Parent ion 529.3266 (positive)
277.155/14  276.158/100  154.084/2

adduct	[2M+Na]+
formula	C14H23NO3
precursor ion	C28H46N2NaO6+
rdbe	4
smiles	CC1OCCC1(O)CNC(=O)C1CC12CCCC2
instrument	Bruker timsTOF Pro 2
collision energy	40 eV
ccs	233.0
